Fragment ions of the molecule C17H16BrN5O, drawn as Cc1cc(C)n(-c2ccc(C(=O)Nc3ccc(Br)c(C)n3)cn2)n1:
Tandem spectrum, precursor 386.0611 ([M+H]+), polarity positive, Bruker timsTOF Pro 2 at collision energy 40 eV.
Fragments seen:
m/z (Th): 386.062 368.052 289.993 200.082 174.104 169.961 142.950 131.074 95.061
Height: 6 5 4 100 6 11 2 3 17
CCS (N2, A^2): 190.0
